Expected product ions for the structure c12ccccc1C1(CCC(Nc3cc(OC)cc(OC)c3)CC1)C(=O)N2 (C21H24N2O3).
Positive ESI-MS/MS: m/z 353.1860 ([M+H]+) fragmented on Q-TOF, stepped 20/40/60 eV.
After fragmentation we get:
m/z, 相対強度, 帰属
67.055, 68, C5H7+
106.066, 42, C7H8N+
111.068, 103, C6H9NO+
122.061, 45, C7H8NO+
128.050, 126, C9H6N+
130.066, 207, C9H8N+
132.045, 133, C8H6NO+
134.061, 253, C8H8NO+
139.063, 81, C7H9NO2+
146.061, 267, C9H8NO+
154.087, 911, C8H12NO2+
156.083, 50, C11H10N+
158.061, 334, C10H8NO+
172.113, 56, C12H14N+
200.108, 336, C13H14NO+
353.187, 1000, C21H25N2O3+
CCS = 186.0
